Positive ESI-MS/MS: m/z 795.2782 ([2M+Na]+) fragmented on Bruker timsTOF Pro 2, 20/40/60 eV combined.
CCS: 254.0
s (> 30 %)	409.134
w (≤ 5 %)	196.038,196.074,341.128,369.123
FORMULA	C21H20F2N2O3
RDBE	12
